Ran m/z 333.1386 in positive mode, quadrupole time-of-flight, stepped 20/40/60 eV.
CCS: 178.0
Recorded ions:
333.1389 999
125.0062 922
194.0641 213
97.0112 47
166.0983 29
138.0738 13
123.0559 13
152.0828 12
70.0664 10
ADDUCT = [M+H]+
FORMULA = C16H20N4O2S
SMILES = COc1nc(C)cc(N2CCN(C(=O)c3ccc(C)s3)CC2)n1
NAME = 2-methoxy-4-methyl-6-[4-(5-methylthiophene-2-carbonyl)piperazin-1-yl]pyrimidine
